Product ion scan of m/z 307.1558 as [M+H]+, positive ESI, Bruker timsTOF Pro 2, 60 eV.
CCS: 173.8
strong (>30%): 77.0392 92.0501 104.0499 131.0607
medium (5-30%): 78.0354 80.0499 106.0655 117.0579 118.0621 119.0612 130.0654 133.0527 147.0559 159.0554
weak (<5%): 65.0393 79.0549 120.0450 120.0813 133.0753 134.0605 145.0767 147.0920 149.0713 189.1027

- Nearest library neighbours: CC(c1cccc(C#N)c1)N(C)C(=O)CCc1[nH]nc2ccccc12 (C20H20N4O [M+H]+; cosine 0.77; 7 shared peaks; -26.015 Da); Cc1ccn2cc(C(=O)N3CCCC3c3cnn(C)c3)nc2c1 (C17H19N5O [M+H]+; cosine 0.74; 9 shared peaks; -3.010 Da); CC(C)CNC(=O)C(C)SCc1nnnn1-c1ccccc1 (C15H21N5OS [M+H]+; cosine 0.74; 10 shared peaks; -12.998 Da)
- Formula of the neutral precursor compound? C18H18N4O
- What's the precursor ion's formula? C18H19N4O+
- Assign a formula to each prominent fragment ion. 131.0607 C8H7N2+, 119.0612 C7H7N2+, 104.0499 C7H6N+, 92.0501 C6H6N+, 77.0392 C6H5+
- Output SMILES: O=C(Cn1cnc2ccccc21)N(Cc1ccccn1)C1CC1
